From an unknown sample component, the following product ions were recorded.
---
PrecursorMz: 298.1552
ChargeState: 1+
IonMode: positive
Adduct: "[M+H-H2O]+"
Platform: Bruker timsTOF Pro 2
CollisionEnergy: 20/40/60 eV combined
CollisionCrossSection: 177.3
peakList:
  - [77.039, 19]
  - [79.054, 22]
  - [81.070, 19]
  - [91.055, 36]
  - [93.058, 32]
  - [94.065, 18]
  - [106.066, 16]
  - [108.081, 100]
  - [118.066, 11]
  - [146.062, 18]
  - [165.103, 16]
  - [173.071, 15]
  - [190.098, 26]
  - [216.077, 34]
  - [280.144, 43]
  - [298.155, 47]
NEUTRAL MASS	315.1583
DIAGNOSTIC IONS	77.039 = phenyl
FORMULA	C17H21N3O3
RDBE	9
SMILES	Cc1ccc(NC(=O)Cc2noc(CC3(O)CCCC3)n2)cc1
